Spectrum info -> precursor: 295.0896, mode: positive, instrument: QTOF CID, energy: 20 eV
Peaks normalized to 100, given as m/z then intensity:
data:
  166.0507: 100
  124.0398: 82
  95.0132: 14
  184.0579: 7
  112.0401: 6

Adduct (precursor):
[M+H]+
Which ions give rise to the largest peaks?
166.0507 C8H8NO3+, 124.0398 C6H6NO2+, 95.0132 C5H3O2+
Formula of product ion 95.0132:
C5H3O2+
The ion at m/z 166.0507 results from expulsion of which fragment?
C6H5F2N
Formula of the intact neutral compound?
C14H12F2N2O3
Structure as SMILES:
O=C(CCNC(=O)c1ccco1)Nc1ccc(F)c(F)c1
Exam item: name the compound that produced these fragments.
N-(3,4-difluorophenyl)-3-[(furan-2-yl)formamido]propanamide
